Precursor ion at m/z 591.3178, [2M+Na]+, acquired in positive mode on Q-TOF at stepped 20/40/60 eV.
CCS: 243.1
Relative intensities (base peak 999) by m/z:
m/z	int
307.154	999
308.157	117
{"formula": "C16H20N4O", "fragments": "307.154 C16H20N4NaO+", "rdbe": "9"}
